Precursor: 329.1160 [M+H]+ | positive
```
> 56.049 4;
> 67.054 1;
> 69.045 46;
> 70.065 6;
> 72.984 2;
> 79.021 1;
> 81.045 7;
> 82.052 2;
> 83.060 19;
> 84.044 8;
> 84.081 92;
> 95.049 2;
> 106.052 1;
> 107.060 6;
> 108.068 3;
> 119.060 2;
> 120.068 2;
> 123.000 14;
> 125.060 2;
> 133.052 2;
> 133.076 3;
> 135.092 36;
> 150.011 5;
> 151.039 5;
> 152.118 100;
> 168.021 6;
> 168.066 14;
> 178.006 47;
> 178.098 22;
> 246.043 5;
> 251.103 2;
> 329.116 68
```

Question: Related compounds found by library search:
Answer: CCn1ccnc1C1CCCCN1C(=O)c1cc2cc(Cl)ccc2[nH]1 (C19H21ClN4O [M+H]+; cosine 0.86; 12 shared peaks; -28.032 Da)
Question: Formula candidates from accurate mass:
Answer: C17H17ClN4O (-1.1 ppm), C10H16F4N6S (-1.8 ppm), C16H21ClO5 (+3.0 ppm); 33 CHNOPSFCl formulas within 5 ppm
Question: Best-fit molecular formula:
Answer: C17H17ClN4O
Question: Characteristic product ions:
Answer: 84.081 = tetrahydropyridinium (piperidine type)
Question: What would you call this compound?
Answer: 5-chloro-2-[2-(1H-imidazol-2-yl)piperidine-1-carbonyl]-1H-indole
Question: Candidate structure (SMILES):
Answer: O=C(c1cc2cc(Cl)ccc2[nH]1)N1CCCCC1c1ncc[nH]1
Question: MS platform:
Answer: Orbitrap ID-X, MSn scans merged into one pseudo-MS2
Question: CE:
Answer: stepped or merged NCE 20/30/40/60
